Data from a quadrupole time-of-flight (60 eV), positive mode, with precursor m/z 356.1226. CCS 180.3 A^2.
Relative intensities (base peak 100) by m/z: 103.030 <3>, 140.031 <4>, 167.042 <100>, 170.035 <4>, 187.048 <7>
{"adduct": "[M+H]+", "formula": "C16H16F3N3O3", "rdbe": "9", "smiles": "O=C(NC1CCC(C(=O)O)CC1)c1c(C(F)(F)F)nc2ccccn12"}
